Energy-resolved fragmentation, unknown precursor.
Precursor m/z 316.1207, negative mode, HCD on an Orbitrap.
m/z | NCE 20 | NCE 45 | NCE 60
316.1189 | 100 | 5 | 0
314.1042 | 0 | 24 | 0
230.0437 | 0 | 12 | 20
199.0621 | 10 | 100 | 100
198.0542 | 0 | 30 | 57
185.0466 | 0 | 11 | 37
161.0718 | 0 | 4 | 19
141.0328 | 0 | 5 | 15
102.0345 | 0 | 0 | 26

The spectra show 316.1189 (C18H14N5O-) as the strongest signal at low energy, with 199.0621 (C10H7N4O-) taking its place at high energy.
How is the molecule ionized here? [M-H]-. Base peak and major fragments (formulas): 199.0621 C10H7N4O-, 198.0542 C10H6N4O-, 185.0466 C9H5N4O-, 141.0328 C8H3N3-, 102.0345 C7H4N-. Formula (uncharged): C18H15N5O. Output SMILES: O=C1NNc2nc(CN3Cc4ccccc4C3)nc3cccc1c23.
